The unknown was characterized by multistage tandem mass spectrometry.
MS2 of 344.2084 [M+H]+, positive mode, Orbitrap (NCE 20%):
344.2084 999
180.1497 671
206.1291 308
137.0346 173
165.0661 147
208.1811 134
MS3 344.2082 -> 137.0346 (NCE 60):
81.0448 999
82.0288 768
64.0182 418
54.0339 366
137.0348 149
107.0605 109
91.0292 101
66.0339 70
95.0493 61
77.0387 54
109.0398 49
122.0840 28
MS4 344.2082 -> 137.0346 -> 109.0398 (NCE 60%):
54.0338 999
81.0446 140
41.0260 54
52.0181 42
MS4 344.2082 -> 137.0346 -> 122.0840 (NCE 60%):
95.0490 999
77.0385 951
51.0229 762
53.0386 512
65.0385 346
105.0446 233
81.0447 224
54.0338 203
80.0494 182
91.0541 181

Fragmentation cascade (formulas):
C18H26N5O2+ -(C12H21N3)-> C6H5N2O2+ -(CO)-> C5H5N2O+
Q: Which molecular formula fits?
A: C18H25N5O2
Q: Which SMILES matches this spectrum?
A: CCOc1ncccc1NC(=O)N1CCn2nc(C(C)(C)C)cc2C1
